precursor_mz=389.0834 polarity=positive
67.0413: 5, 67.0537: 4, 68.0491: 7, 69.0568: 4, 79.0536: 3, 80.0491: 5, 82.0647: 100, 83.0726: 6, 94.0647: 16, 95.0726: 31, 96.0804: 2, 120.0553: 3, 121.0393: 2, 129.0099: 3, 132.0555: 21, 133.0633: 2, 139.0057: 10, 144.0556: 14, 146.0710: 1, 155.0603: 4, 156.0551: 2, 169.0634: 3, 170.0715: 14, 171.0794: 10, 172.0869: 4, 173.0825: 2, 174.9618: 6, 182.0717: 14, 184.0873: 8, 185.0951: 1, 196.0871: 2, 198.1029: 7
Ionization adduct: [M+H]+
Neutral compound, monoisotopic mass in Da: 388.0761
Formula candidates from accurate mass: C18H17ClN4O2S (+0.1 ppm), C20H14F2O6 (+0.7 ppm), C15H12N6O7 (-1.6 ppm), C10H21ClN6O4S2 (+1.8 ppm), C12H12F3N8O2P (-3.0 ppm); 102 CHNOPSFCl formulas within 5 ppm
Best-fit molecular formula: C18H17ClN4O2S
What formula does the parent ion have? C18H18ClN4O2S+
Major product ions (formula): 132.0555 C7H6N3+; 95.0726 C6H9N+; 82.0647 C5H8N+
Structure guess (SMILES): N1(S(=O)(=O)c2ccccc2Cl)CCC2CN(c3ccc(C#N)cn3)CC21
Instrument: Orbitrap ID-X
Collision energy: 60% (normalized)
